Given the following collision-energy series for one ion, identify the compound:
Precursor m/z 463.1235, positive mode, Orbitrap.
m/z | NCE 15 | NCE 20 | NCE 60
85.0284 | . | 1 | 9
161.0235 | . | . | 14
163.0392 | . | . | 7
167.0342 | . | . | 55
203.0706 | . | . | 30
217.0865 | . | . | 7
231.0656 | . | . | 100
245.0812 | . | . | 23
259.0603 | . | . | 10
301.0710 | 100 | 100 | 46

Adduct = [M+H]+
Fragments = 301.0710 C16H13O6+; 167.0342 C8H7O4+; 161.0235 C9H5O3+
Formula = C22H22O11
Class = O-methylated isoflavonoids
Smiles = OC1C(CO)OC(Oc2cc(O)ccc2-c2coc3cc(OC)cc(O)c3c2=O)C(O)C1O
